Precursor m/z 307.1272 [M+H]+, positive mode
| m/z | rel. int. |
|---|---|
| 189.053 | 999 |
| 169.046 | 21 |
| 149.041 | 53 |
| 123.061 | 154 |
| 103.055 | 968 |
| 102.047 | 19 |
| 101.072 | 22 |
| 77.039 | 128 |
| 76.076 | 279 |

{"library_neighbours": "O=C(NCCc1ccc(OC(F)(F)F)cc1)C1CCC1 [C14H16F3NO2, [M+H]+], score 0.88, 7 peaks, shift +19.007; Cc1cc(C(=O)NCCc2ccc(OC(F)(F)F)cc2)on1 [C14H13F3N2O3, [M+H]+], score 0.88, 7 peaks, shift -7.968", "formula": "C13H17F3N2O3", "precursor_ion": "C13H18F3N2O3+", "fragments": "189.053 C9H8F3O+, 103.055 C8H7+, 76.076 C3H10NO+", "smiles": "CC(NC(=O)N(C)CCO)c1ccc(OC(F)(F)F)cc1", "instrument": "Bruker timsTOF Pro 2", "collision_energy": "40 eV", "ccs": "170.6"}
